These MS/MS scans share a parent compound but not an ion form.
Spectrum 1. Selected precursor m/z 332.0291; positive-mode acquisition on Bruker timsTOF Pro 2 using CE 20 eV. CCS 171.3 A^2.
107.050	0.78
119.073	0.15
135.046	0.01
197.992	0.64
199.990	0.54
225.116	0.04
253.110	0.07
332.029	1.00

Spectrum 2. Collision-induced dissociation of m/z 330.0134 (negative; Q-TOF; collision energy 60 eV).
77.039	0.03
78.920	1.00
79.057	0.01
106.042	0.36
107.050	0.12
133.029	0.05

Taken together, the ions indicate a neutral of 331.0218 from 332.0291 as [M+H]+, 331.0207 from 330.0134 as [M-H]-.
- Give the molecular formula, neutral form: C16H14BrNO2
- Fragment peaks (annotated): from the [M+H]+ precursor, 253.110 C16H15NO2+, 225.116 C15H15NO+, 197.992 C8H9BrN+, 119.073 C8H9N+, 107.050 C7H7O+
- Structure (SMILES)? O=C(Cc1cccc(O)c1)N1CCc2cc(Br)ccc21
